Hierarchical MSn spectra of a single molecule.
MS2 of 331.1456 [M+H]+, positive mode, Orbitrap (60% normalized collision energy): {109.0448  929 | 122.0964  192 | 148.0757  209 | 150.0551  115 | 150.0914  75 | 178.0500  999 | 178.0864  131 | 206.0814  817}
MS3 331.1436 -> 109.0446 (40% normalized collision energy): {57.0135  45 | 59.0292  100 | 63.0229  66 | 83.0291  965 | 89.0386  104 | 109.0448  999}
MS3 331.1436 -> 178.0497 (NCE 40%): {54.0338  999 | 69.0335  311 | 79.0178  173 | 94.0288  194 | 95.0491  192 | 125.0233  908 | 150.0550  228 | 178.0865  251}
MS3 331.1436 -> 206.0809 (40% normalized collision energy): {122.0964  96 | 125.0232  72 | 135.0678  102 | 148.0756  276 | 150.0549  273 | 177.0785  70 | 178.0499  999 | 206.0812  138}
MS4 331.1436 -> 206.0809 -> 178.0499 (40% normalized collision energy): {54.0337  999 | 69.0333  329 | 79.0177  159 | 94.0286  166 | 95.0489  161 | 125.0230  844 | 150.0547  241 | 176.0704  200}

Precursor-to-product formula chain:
C18H20FN2O3+ -(C11H14N2O3)-> C7H6F+
C18H20FN2O3+ -(C9H12FN)-> C9H8NO3+
C18H20FN2O3+ -(C7H8FN)-> C11H12NO3+ -(C2H4)-> C9H8NO3+
Neutral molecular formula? C18H19FN2O3
Write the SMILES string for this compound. COc1cc(=O)n2c(c1C(=O)NCc1ccc(F)cc1)CCCC2
